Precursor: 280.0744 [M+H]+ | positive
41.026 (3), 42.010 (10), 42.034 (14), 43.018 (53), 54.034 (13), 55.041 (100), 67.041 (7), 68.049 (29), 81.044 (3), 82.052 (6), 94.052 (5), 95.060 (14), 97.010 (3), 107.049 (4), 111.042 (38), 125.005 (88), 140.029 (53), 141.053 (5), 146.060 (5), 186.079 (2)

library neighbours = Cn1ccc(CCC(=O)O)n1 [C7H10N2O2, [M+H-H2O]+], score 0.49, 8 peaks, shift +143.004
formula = C12H13N3O3S
rdbe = 8
class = Azoles / Imidazoles
groups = nitro; thioether; benzene ring; imidazole
name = Fexinidazole
smiles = CSc1ccc(OCc2ncc([N+](=O)[O-])n2C)cc1
instrument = Orbitrap ID-X
collision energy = NCE 60
